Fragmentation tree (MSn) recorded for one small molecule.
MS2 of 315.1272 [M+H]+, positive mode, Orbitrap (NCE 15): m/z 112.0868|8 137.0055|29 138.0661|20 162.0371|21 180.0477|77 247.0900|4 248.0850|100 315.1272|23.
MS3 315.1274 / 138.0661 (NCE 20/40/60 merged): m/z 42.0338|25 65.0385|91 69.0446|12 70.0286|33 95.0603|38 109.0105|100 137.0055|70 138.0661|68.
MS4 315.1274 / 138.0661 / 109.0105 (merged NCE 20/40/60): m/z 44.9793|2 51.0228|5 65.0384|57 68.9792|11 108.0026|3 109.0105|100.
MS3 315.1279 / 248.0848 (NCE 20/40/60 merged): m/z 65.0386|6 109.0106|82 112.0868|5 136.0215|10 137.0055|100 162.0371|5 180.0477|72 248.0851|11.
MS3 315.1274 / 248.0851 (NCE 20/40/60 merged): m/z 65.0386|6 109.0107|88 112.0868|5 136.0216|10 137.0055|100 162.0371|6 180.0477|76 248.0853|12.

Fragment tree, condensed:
C16H19N4OS+, minus C10H11NS gives C6H8N3O+
C16H19N4OS+, minus C4H5N gives C12H14N3OS+
C16H19N4OS+, minus C4H5N gives C12H14N3OS+
{"formula": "C16H18N4OS", "smiles": "O=C(CC(c1ccsc1)n1cccc1)NCCn1cccn1"}
